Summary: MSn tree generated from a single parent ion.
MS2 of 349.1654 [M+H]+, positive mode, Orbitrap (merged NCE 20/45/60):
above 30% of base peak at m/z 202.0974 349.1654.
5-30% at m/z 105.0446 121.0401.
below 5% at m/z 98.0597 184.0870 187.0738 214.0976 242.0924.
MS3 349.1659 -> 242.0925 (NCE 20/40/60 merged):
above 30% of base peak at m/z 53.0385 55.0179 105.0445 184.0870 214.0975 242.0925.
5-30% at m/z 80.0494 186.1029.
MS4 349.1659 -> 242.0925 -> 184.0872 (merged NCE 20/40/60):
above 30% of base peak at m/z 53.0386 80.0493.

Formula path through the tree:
C20H21N4O2+ -(C7H9N)-> C13H12N3O2+ -(C2H2O2)-> C11H10N3+
1. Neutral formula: C20H20N4O2
2. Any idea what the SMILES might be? n1(CC(=O)Nc2ccccc2C)c(-c2ccncc2)nc(CC)cc1=O
